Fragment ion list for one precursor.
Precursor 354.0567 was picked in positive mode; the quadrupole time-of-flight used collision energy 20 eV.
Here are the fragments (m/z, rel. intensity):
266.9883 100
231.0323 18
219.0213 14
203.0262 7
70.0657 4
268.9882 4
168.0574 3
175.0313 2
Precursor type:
[M+H]+
State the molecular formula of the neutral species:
C16H16ClNO4S
Enter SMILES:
O=S(=O)(NC1CCOC1)c1ccc(Oc2ccccc2Cl)cc1
